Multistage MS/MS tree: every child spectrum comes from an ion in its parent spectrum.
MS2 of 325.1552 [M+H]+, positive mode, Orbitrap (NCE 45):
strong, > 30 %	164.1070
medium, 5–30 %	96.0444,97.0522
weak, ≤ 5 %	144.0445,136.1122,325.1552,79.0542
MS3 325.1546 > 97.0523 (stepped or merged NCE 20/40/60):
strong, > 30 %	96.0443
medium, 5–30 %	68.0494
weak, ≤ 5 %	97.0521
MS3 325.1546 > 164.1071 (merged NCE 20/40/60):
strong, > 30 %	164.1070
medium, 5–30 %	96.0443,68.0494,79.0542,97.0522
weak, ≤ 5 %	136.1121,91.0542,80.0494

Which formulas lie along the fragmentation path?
C19H21N2O3+ -(C14H14NO2)-> C5H7NO+
C19H21N2O3+ -(C9H7NO2)-> C10H14NO+
Formula: C19H20N2O3
Name: dolasetron
Smiles: O=C(OC1CC2CC3CC(C1)N2CC3=O)c1c[nH]c2ccccc12
